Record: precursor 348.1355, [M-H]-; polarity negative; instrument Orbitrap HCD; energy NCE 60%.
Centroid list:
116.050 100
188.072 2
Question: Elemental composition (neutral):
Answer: C20H19N3O3
Question: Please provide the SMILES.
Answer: CCOC(=O)c1cccc(NC(=O)c2cc(C)nn2-c2ccccc2)c1
Question: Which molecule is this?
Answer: ETHYL 3-(3-METHYL-1-PHENYL-1H-PYRAZOLE-5-AMIDO)BENZOATE
